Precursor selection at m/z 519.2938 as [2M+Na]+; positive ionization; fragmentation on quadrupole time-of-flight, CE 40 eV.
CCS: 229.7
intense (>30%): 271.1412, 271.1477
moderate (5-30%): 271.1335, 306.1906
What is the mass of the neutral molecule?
248.1525
What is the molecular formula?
C14H20N2O2
